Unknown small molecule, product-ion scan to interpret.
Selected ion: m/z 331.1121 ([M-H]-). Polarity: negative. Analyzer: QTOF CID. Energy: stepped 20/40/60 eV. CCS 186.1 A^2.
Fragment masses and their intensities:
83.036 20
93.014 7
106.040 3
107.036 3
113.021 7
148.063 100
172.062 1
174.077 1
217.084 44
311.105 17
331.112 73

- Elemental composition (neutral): C15H14F2N6O
- Structure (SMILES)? Cc1cc(NCCNC(=O)c2ccc(F)cc2F)n2ncnc2n1
- Proposed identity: 2,4-difluoro-N-[2-({5-methyl-[1,2,4]triazolo[1,5-a]pyrimidin-7-yl}amino)ethyl]benzamide
